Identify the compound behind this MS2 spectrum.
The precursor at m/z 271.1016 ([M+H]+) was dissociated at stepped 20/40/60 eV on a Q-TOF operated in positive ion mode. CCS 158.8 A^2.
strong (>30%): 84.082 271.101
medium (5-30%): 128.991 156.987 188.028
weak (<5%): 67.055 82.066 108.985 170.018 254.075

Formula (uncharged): C13H16ClFN2O. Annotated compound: 2-chloro-3-fluoro-N-methyl-N-(piperidin-4-yl)benzamide. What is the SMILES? CN(C(=O)c1cccc(F)c1Cl)C1CCNCC1.
